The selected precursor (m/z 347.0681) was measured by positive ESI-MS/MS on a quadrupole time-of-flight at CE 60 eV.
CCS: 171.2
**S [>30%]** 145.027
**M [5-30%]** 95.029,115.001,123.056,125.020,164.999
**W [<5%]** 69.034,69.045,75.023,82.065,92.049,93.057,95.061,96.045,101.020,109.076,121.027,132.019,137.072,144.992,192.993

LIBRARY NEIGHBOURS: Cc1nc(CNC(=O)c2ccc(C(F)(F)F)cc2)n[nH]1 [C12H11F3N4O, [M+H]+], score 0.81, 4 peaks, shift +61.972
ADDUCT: [M+H]+
CANDIDATE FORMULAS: C12H8ClFN10 (+0.7 ppm), C14H13F3N2O3S (+2.7 ppm), C14H16F2N2O2S2 (-3.8 ppm), C19H11ClN4O (-3.8 ppm), C15H20FO2PS2 (-5.2 ppm); 126 CHNOPSFCl formulas within 10 ppm
FORMULA: C14H13F3N2O3S
GROUPS: sulfonamide, benzene ring, trifluoromethyl
SMILES: Cc1noc(C2CC2)c1NS(=O)(=O)c1cccc(C(F)(F)F)c1
